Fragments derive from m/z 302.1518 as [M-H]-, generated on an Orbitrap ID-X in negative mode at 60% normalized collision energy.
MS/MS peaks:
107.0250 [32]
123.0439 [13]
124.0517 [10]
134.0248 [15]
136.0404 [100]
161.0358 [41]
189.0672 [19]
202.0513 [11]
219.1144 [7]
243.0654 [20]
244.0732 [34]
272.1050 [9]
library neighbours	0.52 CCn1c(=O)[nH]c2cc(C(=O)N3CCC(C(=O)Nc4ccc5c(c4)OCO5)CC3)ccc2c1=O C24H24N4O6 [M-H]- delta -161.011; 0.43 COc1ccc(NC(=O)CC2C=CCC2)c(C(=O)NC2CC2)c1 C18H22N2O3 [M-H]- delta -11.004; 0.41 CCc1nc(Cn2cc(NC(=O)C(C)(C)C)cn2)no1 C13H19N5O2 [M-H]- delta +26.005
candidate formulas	C11H24F3N3OS (-0.5 ppm), C8H23ClFN7O2 (+1.6 ppm), C16H21N3O3 (+2.6 ppm), C14H23F2N3S (+3.3 ppm), C10H23F2N3O5 (-5.0 ppm); 10 CHNOPSFCl formulas within 5 ppm
formula	C16H21N3O3
fragments	244.0732 C12H10N3O3-, 243.0654 C12H9N3O3-, 124.0517 C5H6N3O-, 123.0439 C5H5N3O-, 107.0250 C5H3N2O-
smiles	CCOc1ccc(CNc2nc(=O)cc(C)[nH]2)cc1OCC
